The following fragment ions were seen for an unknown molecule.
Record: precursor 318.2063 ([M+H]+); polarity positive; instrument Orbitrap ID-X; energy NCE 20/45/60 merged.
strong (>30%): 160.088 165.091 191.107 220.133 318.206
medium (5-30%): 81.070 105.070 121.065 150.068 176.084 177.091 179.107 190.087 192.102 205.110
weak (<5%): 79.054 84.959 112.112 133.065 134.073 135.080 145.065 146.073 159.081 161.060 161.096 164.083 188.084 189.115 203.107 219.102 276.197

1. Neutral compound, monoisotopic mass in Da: 317.1991
2. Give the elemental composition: C19H27NO3
3. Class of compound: Organoheterocyclic compounds / Tetrahydroisoquinolines
4. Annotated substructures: ketone, methoxy, tertiary amine, benzene ring
5. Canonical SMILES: C1C(=O)C(CC(C)C)CN2CCc3cc(OC)c(OC)cc3C12
